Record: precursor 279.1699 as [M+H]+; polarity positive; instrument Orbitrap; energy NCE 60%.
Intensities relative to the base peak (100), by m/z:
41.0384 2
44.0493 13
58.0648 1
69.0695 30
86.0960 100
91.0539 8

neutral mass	278.1630
precursor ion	C15H23N2O3+
fragments	91.0539 C7H7+, 86.0960 C5H12N+, 69.0695 C5H9+, 44.0493 C2H6N+
diagnostic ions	91.0539 = benzyl/tropylium; 86.0960 = leucine/isoleucine immonium
formula	C15H22N2O3
rdbe	6
groups	ester, methoxy, urea, benzene ring
smiles	CCC(C)C(NC(=O)NCc1ccccc1)C(=O)OC
